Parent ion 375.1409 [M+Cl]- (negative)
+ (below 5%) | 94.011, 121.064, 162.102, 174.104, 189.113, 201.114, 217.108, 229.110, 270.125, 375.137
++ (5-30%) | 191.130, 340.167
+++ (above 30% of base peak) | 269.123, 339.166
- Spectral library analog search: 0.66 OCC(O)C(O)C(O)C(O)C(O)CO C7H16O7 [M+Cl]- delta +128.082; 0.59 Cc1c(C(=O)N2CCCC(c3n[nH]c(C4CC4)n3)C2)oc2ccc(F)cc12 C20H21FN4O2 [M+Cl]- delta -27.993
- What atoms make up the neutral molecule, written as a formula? C16H22F2N4O2
- SMILES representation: O=C(N1CCCC(c2n[nH]c(C3CC3)n2)C1)C(F)(F)C1(O)CCC1
- Name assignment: 1-[3-(5-cyclopropyl-1H-1,2,4-triazol-3-yl)piperidin-1-yl]-2,2-difluoro-2-(1-hydroxycyclobutyl)ethan-1-one
- Which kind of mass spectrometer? Bruker timsTOF Pro 2
- Energy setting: stepped 20/40/60 eV
- Collision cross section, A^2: 186.3
